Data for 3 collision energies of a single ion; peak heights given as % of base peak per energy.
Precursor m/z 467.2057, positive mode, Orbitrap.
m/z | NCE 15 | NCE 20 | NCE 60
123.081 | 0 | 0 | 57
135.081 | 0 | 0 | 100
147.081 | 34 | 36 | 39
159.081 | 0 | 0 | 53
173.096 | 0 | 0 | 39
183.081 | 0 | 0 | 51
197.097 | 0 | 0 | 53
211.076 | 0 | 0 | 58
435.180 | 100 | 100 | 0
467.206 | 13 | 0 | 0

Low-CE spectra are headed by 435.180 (C26H27O6+); high-CE spectra are headed by 135.081 (C9H11O+).
{"adduct": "[M+H]+", "fragments": "435.180 C26H27O6+; 211.076 C14H11O2+; 197.097 C14H13O+; 183.081 C13H11O+; 173.096 C12H13O+; 159.081 C11H11O+; 147.081 C10H11O+; 135.081 C9H11O+", "formula": "C27H30O7", "np_class": "Terpenoids / Triterpenoids", "smiles": "C1(CC(=O)OC)C2(C)C3=C(C)C(c4ccoc4)CC3OC2C2OC(=O)C3(C)C=CC(=O)C1(C)C23", "name": "Nimbolide", "main_genus": "Azadirachta"}
